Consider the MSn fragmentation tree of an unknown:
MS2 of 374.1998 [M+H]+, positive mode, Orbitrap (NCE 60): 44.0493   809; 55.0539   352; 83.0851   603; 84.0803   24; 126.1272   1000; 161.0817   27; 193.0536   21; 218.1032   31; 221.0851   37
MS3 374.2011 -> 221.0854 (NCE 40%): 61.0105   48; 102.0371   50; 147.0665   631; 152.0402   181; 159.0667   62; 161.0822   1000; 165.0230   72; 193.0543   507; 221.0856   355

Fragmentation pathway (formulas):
C19H28N5OS+ -(C9H15NO)-> C10H13N4S+
Top-ranked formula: C19H27N5OS
Connectivity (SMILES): CN(Cc1nc(-c2ccc(N3CCSCC3)nc2)no1)C1CCCCC1
